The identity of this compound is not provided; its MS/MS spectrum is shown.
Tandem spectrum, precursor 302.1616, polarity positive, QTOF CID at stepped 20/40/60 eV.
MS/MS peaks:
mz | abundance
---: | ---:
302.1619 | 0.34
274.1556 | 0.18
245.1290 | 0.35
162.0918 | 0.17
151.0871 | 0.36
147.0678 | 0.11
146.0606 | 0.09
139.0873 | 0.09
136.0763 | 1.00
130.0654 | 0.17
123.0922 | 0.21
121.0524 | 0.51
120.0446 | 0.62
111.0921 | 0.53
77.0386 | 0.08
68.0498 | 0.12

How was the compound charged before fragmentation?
[M+H]+
What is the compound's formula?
C15H19N5O2
Groups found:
lactam; methoxy; primary amine; benzene ring
Structure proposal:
COc1ccccc1N1CCC(n2cc(CCN)nn2)C1=O
